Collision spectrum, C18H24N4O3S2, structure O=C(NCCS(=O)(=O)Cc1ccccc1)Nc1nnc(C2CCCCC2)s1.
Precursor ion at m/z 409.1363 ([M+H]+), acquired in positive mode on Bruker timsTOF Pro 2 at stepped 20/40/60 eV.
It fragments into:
83.0865;2
91.0553;24
110.0973;3
127.9920;3
142.0691;2
167.0648;3
184.0911;30
200.0750;80
210.0705;100
409.1382;21
